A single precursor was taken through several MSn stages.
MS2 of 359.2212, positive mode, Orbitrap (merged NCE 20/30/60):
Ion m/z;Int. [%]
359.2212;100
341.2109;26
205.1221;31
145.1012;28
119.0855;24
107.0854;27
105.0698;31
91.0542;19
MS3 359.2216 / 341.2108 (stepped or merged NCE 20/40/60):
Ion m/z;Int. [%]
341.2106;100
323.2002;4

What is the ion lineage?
C22H31O4+, minus H2O gives C22H29O3+
1. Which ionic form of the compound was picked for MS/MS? [M+H]+
2. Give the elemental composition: C22H30O4
3. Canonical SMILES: C12CCC(O)(CCC(=O)O)C1(C)CCC1C2C=CC2=CC(=O)CCC21C
4. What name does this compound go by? Canrenoic acid
